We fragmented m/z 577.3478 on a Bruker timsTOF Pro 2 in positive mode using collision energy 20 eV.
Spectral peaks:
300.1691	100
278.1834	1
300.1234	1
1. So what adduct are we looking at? [2M+Na]+
2. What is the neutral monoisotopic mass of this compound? 277.1790
3. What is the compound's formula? C15H23N3O2
4. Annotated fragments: 300.1691 C15H23N3NaO2+
